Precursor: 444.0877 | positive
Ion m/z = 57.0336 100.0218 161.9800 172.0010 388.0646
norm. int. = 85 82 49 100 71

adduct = [M+H]+
candidate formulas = C11H17F4N3O11 (+1.1 ppm), C16H16F3N7OS2 (-1.3 ppm), C11H17ClF2N9O4P (+1.5 ppm); 141 CHNOPSFCl formulas within 5 ppm
formula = C16H16F3N7OS2
precursor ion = C16H17F3N7OS2+
fragments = 57.0336 C3H5O+
smiles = CCC(=O)N(c1nnc(Sc2nn3c(C(F)(F)F)nnc3c(C)c2C)s1)C1CC1
instrument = Orbitrap ID-X
collision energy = 30% (normalized)
